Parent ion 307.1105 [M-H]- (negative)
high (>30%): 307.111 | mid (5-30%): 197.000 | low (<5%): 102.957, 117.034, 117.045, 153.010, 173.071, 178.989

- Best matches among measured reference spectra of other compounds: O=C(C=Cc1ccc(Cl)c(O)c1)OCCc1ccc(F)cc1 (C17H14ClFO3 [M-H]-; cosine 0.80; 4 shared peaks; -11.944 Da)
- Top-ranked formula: C17H21ClO3
- Key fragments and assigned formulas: 197.000 C9H6ClO3-, 153.010 C8H6ClO-
- Proposed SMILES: O=C(C=Cc1ccc(Cl)c(O)c1)OCCC1CCCCC1
- Instrument: Orbitrap ID-X
- Collision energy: stepped or merged NCE 20/60
